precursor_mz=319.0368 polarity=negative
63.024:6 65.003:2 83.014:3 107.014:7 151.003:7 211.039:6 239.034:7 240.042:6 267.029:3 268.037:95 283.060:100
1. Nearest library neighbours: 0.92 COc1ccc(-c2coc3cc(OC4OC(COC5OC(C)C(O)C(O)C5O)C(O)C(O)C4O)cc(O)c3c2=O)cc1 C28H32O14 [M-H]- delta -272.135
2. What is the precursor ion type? [M+Cl]-
3. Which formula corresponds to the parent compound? C16H12O5
4. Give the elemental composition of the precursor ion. C16H12ClO5-
5. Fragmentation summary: 283.060 C16H11O5-; 268.037 C15H8O5-; 240.042 C14H8O4-; 239.034 C14H7O4-; 151.003 C7H3O4-; 63.024 C5H3-
6. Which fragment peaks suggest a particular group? 151.003 = flavonoid A-ring RDA ion (1,3A-)
7. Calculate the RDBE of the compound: 11
8. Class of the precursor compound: Phenylpropanoids and polyketides > Flavonoids > O-methylated flavonoids
9. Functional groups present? phenol, methoxy, benzene ring
10. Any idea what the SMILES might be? COc1ccc(-c2cc(=O)c3c(O)cc(O)cc3o2)cc1
11. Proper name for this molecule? acacetin
12. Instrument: Orbitrap ID-X, MSn scans merged into one pseudo-MS2
13. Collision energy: merged NCE 15/20/40/60
